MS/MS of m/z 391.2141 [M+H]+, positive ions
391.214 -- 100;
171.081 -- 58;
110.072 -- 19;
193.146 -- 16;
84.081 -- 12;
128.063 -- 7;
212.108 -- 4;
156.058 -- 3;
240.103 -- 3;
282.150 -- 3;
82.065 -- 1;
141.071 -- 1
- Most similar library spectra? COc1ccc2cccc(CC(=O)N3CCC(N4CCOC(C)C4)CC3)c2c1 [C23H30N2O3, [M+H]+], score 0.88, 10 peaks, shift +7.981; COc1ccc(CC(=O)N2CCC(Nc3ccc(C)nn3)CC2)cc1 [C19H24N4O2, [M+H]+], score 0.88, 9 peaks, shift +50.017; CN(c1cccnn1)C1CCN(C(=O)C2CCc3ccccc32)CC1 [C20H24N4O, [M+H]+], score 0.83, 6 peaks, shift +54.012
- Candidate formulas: C15H30F4N4OS (-2.1 ppm), C23H26N4O2 (+3.2 ppm), C10H28F2N10O2S (-4.4 ppm), C13H32F2N6OS2 (+5.4 ppm), C15H33F3N4S2 (-7.8 ppm); 74 CHNOPSFCl formulas within 10 ppm
- What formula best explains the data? C23H26N4O2
- Peak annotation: 193.146 C10H17N4+, 171.081 C12H11O+, 110.072 C5H8N3+
- 2D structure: c1(OC)ccc2cccc(CC(=O)N3CCC(N(C)c4cccnn4)CC3)c2c1
- Instrument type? Bruker timsTOF Pro 2
- CE: 20/40/60 eV combined
- CCS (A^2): 186.7
